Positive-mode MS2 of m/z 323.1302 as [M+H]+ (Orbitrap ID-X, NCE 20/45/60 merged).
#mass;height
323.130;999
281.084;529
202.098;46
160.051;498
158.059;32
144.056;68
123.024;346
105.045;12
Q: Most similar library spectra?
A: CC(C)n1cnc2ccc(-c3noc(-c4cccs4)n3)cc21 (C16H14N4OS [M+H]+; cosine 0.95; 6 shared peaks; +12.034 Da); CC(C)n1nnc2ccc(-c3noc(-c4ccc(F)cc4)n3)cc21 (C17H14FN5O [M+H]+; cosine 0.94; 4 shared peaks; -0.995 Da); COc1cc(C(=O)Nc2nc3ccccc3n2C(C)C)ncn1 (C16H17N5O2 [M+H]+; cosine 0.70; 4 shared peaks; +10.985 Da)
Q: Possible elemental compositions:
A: C18H15FN4O (-0.2 ppm), C10H16F6N4O (+0.3 ppm), C8H13F3N10O (+1.0 ppm), C11H21F3O7 (-3.1 ppm); 26 CHNOPSFCl formulas within 5 ppm
Q: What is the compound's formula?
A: C18H15FN4O
Q: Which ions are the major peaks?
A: 281.084 C15H10FN4O+; 158.059 C8H6N4+
Q: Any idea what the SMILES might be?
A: CCCn1cnc2ccc(-c3noc(-c4ccccc4F)n3)cc21
Q: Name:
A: 6-[5-(2-FLUOROPHENYL)-1,2,4-OXADIAZOL-3-YL]-1-PROPYL-1H-1,3-BENZODIAZOLE
